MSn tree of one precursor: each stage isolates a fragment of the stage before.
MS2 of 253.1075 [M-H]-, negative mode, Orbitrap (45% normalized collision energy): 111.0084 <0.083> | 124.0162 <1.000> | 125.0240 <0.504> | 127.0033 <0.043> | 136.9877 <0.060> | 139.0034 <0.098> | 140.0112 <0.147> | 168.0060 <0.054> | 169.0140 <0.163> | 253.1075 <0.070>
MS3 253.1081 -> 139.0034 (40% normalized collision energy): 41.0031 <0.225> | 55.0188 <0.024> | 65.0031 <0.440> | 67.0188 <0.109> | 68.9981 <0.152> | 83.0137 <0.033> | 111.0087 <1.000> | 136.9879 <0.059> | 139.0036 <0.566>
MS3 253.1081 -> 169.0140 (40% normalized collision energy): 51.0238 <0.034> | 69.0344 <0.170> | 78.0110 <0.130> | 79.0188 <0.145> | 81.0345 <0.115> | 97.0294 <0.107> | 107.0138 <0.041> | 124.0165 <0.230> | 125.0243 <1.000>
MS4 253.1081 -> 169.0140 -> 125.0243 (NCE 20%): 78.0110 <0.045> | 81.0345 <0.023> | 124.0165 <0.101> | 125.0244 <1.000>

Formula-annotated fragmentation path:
C13H17O5- -(C7H14O)-> C6H3O4-
C13H17O5- -(C6H12)-> C7H5O5- -(CO2)-> C6H5O3-
Question: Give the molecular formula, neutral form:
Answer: C13H18O5
Question: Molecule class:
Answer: Benzoic acids and derivatives
Question: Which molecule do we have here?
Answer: Hexyl gallate
Question: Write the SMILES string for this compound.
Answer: CCCCCCOC(=O)c1cc(O)c(O)c(O)c1
